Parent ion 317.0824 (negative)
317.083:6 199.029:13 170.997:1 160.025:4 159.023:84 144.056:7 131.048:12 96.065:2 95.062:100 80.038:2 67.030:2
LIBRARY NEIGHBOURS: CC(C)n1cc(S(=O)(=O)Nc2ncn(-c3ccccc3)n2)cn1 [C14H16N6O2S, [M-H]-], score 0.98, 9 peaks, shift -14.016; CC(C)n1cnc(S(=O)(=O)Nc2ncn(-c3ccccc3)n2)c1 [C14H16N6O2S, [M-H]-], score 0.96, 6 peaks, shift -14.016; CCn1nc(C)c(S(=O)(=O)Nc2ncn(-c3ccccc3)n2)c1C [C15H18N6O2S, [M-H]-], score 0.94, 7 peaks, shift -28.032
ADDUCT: [M-H]-
FORMULA: C15H15ClN4O2
PRECURSOR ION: C15H14ClN4O2-
GROUPS: amide; pyridine; pyrimidine; aryl chloride
SMILES: CN(C(=O)c1ncncc1Cl)C1CCOC1c1cccnc1
INSTRUMENT: Bruker timsTOF Pro 2
COLLISION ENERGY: 40 eV
CCS: 176.4
